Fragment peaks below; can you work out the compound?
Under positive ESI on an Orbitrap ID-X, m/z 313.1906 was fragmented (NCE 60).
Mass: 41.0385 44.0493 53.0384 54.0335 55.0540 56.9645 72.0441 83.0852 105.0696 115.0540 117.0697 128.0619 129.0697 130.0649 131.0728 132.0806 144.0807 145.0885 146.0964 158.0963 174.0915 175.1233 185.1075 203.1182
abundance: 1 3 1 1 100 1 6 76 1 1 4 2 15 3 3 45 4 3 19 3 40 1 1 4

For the [M+H]+ case the neutral comes to 313.1906 - 1.0073 = 312.1833 Da.
There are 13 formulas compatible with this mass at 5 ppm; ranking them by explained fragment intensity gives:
C19H24N2O2 -1.5 ppm, 100%
C12H21FN8O +3.5 ppm, 100%
C14H25ClN6 +1.3 ppm, 90%
C12H24N8S -3.7 ppm, 85%
Fragment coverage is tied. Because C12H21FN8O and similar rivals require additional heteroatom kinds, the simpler C19H24N2O2 is chosen (-1.5 ppm; RDBE 9).
My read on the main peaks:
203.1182 C12H15N2O+, loss of C7H10O
174.0915 C11H12NO+, loss of C8H13NO
146.0964 C10H12N+, loss of C9H13NO2
132.0806 C9H10N+, loss of C10H15NO2
129.0697 C10H9+, loss of C9H16N2O2
117.0697 C9H9+, loss of C10H16N2O2
83.0852 C6H11+, loss of C13H14N2O2
72.0441 C3H6NO+, loss of C16H19NO
55.0540 C4H7+, loss of C15H18N2O2
Substructure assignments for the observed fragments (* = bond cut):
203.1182 *N1CC(=O)N2CCc3ccccc3C2C1
146.0964 *CC1c2ccccc2CCN1*
132.0806 *C1c2ccccc2CCN1*
83.0852 *C1CCCCC1
Structural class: Tetrahydroisoquinolines
The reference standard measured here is Praziquantel, C19H24N2O2, O=C(C1CCCCC1)N1CC(=O)N2CCc3ccccc3C2C1.
